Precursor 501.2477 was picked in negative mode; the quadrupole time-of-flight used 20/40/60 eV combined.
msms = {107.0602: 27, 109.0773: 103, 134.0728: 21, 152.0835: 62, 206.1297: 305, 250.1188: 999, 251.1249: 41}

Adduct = [2M-H]-
Neutral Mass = 251.1270
Formula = C12H17N3O3
Groups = carboxylic acid, amide, pyrrolidine, pyrazole
Smiles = Cc1nn(C)c(C)c1C(=O)N1CCC(C(=O)O)C1
